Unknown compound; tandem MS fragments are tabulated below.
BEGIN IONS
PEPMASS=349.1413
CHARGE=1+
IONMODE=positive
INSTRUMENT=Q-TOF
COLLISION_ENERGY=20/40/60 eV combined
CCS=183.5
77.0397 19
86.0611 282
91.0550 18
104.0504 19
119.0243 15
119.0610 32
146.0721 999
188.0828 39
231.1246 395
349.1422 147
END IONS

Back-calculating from [M+H]+, 349.1413 - 1.0073 yields a neutral mass of 348.1340 Da.
How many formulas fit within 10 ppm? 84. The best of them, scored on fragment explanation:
C18H16N6O2 +1.6 ppm, 100%
C15H17FN6O3 -1.7 ppm, 100%
C16H21N4O3P -3.2 ppm, 100%
C17H21ClN4O2 -3.7 ppm, 100%
Parsimony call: C18H16N6O2 (+1.6 ppm, RDBE 14) beats C15H17FN6O3, which covers the fragments equally but needs more heteroatom kinds.
Peak-by-peak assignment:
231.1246 C12H15N4O+, loss of C6H2N2O
188.0828 C10H10N3O+, loss of C8H7N3O
146.0721 C8H8N3+, loss of C10H9N3O2
119.0610 C7H7N2+, loss of C11H10N4O2
86.0611 C4H8NO+, loss of C14H9N5O
Assign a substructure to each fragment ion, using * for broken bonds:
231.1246 *N1CCOCC1c1ncnn1-c1ccccc1
188.0828 *OCC(*)c1ncnn1-c1ccccc1
146.0721 *c1ncnn1-c1ccccc1
86.0611 *C1COCCN1*
Assigned: 5-[3-(1-phenyl-1H-1,2,4-triazol-5-yl)morpholine-4-carbonyl]-1H-pyrrole-3-carbonitrile / C18H16N6O2 / N#Cc1c[nH]c(C(=O)N2CCOCC2c2ncnn2-c2ccccc2)c1
